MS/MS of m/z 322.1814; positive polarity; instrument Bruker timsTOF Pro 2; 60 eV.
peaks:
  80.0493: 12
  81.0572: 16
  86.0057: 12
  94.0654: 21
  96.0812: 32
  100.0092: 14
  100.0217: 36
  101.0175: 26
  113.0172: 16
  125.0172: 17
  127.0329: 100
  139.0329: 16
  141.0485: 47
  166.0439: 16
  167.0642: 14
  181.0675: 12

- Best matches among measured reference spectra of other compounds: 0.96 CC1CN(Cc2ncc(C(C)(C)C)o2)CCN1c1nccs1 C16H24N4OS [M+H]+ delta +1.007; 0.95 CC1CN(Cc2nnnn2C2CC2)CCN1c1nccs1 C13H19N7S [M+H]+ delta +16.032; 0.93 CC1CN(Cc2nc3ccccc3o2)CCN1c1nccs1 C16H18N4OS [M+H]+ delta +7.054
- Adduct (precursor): [M+H]+
- What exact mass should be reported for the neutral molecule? 321.1736
- Which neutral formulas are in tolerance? C8H22F3N7O3 (+1.6 ppm), C14H23N7S (+1.7 ppm), C13H25ClFN5O (+3.0 ppm), C21H23NO2 (+3.9 ppm), C14H20FN7O (+8.7 ppm); 21 CHNOPSFCl formulas within 10 ppm
- Assigned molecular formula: C14H23N7S
- Which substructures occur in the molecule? tertiary amine, piperazine, thiazole
- Enter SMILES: c1csc(N2CCN(Cc3nnnn3CCCC)CC2C)n1
